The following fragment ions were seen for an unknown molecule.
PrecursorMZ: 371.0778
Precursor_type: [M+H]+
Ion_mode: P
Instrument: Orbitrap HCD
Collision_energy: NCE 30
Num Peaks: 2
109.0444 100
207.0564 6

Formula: C18H12F2N4OS
Groups: thioether, benzene ring, pyrazole, aryl fluoride
Smiles: c1c(F)cccc1CSc1n[nH]c(=O)c2cc(-c3ccc(F)cc3)nn12
